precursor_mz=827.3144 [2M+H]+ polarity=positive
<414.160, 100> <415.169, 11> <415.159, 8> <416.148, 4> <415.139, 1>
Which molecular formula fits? C20H23N5O3S. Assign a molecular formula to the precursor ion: C40H47N10O6S2+. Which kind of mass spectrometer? Bruker timsTOF Pro 2. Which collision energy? 20 eV. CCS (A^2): 284.3.
